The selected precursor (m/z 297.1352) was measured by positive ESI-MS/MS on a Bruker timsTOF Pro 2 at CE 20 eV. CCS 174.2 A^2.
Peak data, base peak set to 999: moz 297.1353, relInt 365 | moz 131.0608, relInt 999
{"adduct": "[M+H]+", "neutral_mass": "296.1273", "candidate_formulas": "C16H16N4O2 (+2.0 ppm), C8H17F5N4O2 (+2.6 ppm), C11H16F4N4O (+6.4 ppm), C12H22ClFN2O3 (-8.0 ppm); 28 CHNOPSFCl formulas within 10 ppm", "formula": "C16H16N4O2", "fragments": "131.0608 C8H7N2+", "smiles": "O=C(NCc1ccc2cc[nH]c2n1)c1onc2c1CCCC2", "name": "N-({1H-pyrrolo[2,3-b]pyridin-6-yl}methyl)-4,5,6,7-tetrahydro-2,1-benzoxazole-3-carboxamide"}
